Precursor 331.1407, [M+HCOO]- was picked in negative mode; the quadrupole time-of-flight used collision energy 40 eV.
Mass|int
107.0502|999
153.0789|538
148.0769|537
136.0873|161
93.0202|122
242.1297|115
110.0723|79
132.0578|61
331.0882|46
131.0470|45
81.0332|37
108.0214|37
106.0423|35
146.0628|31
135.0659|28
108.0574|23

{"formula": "C15H18N4O2", "smiles": "C1Oc2ccccc2CC1NC(=O)Nc1cnn(CC)c1", "name": "1-(3,4-dihydro-2H-1-benzopyran-3-yl)-3-(1-ethyl-1H-pyrazol-4-yl)urea"}
